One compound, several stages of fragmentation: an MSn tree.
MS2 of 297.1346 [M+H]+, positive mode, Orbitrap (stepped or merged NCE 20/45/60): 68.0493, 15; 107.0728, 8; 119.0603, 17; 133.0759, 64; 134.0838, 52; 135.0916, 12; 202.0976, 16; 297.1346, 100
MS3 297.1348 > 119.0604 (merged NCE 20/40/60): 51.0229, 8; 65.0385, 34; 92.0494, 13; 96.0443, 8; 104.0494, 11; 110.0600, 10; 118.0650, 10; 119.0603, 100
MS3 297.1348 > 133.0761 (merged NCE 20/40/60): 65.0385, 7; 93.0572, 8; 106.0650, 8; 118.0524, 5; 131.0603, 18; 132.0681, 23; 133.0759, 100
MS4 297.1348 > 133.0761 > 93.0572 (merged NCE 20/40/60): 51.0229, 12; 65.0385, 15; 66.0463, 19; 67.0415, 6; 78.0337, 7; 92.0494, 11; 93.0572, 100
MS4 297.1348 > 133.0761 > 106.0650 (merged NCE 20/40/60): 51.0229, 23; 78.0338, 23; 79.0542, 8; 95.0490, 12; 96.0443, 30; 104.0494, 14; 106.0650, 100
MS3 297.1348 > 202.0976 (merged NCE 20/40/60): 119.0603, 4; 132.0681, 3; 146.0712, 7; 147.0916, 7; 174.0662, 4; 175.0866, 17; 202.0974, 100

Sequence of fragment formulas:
C16H17N4O2+ -(C9H10N2O2)-> C7H7N2+
C16H17N4O2+ -(C8H8N2O2)-> C8H9N2+ -(C2H2N)-> C6H7N+
C16H17N4O2+ -(C8H8N2O2)-> C8H9N2+ -(CHN)-> C7H8N+
C16H17N4O2+ -(C5H5NO)-> C11H12N3O+
{"formula": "C16H16N4O2", "smiles": "O=C(c1cc(=O)[nH]c(C2CC2)n1)N1CCCc2ncccc21"}
